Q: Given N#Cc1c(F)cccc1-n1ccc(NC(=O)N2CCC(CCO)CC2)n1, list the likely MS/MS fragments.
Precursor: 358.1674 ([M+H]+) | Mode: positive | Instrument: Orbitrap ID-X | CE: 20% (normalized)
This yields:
95.0854 58
96.0807 22
112.1120 45
113.0960 28
126.0913 26
130.1226 145
138.0914 107
156.1018 999
229.0523 510
358.1678 41
